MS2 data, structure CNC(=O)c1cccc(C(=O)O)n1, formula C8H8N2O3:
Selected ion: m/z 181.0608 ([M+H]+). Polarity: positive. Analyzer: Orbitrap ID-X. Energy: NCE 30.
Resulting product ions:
181.0607 11 C8H9N2O3+
163.0501 28 C8H7N2O2+
140.0340 70
135.0551 100 C7H7N2O+
122.0235 3 C6H4NO2+
119.0602 14 C7H7N2+
107.0602 4 C6H7N2+
104.0129 10 C6H2NO+
96.0442 7 C5H6NO+
94.0286 5 C5H4NO+
92.0492 6 C6H6N+
58.0286 7 C2H4NO+
